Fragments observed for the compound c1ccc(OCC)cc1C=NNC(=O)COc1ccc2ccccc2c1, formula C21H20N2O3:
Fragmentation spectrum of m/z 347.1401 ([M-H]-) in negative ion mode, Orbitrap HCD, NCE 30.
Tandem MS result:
{"mz_array": [111.0565,142.0664,143.0504,145.0045,155.0465,200.0722,289.1358,301.0595], "intensity_array": [46,34,100,7,4,42,36,7], "ion": ["","","C10H7O-","","","C12H10NO2-","C19H17N2O-",""]}
